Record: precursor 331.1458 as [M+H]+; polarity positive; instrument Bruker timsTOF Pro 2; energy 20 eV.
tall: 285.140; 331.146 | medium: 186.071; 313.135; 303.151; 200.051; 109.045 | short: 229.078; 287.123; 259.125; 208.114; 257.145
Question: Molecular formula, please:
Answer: C18H19FN2O3
Question: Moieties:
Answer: carboxylic acid, amide, benzene ring, pyridine, aryl fluoride
Question: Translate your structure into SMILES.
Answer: CC(C)CN(Cc1ccccc1F)C(=O)c1cc(C(=O)O)ccn1
Question: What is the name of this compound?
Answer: 2-{[(2-fluorophenyl)methyl](2-methylpropyl)carbamoyl}pyridine-4-carboxylic acid
